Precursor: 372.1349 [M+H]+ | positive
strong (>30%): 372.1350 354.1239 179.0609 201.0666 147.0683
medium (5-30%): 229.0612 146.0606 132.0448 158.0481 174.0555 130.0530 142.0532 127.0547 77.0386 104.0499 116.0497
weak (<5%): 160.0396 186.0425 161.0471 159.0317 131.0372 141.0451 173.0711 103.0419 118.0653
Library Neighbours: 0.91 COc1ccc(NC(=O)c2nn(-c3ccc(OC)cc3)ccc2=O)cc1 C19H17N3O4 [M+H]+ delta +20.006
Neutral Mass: 371.1270
Formula: C22H17N3O3
Fragments: 354.1239 C22H16N3O2+, 229.0612 C12H9N2O3+, 201.0666 C11H9N2O2+, 158.0481 C9H6N2O+, 142.0532 C9H6N2+
Smiles: c1(OC)ccc(-n2ccc(=O)c(C(=O)Nc3cccc4ccccc34)n2)cc1
Instrument: Bruker timsTOF Pro 2
Collision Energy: 20/40/60 eV combined
Ccs: 191.5
